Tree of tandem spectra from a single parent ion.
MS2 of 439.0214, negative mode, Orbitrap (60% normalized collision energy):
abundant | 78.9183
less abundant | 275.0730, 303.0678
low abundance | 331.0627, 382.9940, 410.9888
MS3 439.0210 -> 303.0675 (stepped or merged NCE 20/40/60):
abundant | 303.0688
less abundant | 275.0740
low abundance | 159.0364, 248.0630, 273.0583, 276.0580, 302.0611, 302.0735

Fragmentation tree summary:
C20H13BrFN4O2- -(BrFH6O2)-> C20H7N4-
Q: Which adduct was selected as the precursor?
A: [M-H]-
Q: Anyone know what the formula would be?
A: C20H14BrFN4O2
Q: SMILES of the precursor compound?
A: Fc1ccc(-c2nc3cnc(Br)cn3c2Nc2ccc3c(c2)OCCO3)cc1
Q: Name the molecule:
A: 6-bromo-N-(2,3-dihydro-1,4-benzodioxin-6-yl)-2-(4-fluorophenyl)imidazo[1,2-a]pyrazin-3-amine
